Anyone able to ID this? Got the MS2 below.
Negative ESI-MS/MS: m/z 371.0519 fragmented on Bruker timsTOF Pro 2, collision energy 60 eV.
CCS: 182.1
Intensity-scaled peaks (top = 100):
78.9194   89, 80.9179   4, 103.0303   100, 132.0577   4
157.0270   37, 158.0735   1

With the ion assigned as [M-H]-, the free molecule has mass 371.0519 + 1.0073 = 372.0592.
Elemental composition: C17H17BrN4O, +1.6 ppm, RDBE 11.
Sub-formulas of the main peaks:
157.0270 C8H3N3O-, loss of C9H13BrN
132.0577 C7H6N3-, loss of C10H10BrNO
103.0303 C6H3N2-, loss of C11H13BrN2O
78.9194 Br-, loss of C17H16N4O; bromide
Compound: N-[1-(3-bromophenyl)ethyl]-2-[(5-cyanopyridin-2-yl)(methyl)amino]acetamide. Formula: C17H17BrN4O. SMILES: CC(NC(=O)CN(C)c1ccc(C#N)cn1)c1cccc(Br)c1.
